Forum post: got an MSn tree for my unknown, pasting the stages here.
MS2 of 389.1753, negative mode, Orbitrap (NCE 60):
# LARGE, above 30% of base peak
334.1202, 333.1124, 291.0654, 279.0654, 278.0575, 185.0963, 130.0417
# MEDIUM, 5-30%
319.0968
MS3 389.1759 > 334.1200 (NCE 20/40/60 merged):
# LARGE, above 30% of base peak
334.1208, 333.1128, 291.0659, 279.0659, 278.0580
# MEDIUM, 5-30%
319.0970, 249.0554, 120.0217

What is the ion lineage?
C25H25O4- -(C4H7)-> C21H18O4-
1. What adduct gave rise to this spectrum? [M-H]-
2. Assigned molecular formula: C25H26O4
3. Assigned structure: CC(C)=CCc1cc(-c2cc(=O)c3cc(CC=C(C)C)c(O)cc3o2)ccc1O
4. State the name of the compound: Licoflavone B
